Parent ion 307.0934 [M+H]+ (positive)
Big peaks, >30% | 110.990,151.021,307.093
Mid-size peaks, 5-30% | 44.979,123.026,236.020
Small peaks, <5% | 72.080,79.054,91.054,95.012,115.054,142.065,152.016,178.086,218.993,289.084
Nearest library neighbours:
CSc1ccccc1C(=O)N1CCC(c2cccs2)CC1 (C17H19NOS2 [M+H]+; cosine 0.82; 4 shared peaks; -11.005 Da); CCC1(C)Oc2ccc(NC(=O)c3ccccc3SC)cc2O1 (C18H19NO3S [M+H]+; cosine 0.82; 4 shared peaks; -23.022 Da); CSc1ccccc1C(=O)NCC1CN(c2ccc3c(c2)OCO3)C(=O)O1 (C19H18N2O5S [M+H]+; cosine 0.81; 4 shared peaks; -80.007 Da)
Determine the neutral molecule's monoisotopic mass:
306.0861
Formula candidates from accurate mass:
C9H17F3N2O4S (0.0 ppm), C15H18N2OS2 (+0.2 ppm), C12H14ClF3N4 (+0.7 ppm), C7H20ClFN6S2 (-0.7 ppm), C10H21F2O4PS (-1.6 ppm); 29 CHNOPSFCl formulas within 5 ppm
Determine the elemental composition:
C15H18N2OS2
List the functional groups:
amide, thioether, benzene ring, thiazole
SMILES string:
CSc1ccccc1C(=O)Nc1nc(C(C)(C)C)cs1
Instrument:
Orbitrap ID-X
Which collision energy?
NCE 20/30/60 merged
